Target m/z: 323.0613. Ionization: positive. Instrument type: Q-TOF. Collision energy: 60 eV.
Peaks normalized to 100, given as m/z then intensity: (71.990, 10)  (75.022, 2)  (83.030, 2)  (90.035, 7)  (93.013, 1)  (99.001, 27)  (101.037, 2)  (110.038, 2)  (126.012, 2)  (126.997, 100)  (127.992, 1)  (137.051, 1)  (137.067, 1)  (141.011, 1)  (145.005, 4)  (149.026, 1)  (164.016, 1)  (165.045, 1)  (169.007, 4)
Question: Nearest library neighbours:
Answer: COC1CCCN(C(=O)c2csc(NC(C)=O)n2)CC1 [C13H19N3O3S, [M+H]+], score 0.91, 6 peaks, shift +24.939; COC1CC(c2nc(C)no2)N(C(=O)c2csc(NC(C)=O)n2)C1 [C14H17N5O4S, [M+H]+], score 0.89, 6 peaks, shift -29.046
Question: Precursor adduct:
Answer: [M+H]+
Question: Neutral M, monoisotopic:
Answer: 322.0536
Question: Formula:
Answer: C13H11FN4O3S
Question: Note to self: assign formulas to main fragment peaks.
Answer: 169.007 C6H5N2O2S+; 99.001 C3H3N2S+
Question: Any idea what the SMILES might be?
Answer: CC(=O)Nc1nc(C(=O)Nc2ccc(F)c(C(N)=O)c2)cs1
